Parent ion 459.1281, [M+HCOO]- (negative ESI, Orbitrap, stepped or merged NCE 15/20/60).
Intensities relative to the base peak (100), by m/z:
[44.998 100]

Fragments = 44.998 CHO2-
Formula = C22H22O8
Rdbe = 12
Class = Podophyllotoxins
Smiles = COc1cc(C2c3cc4c(cc3C(O)C3COC(=O)C23)OCO4)cc(OC)c1OC
Name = podophyllotoxin
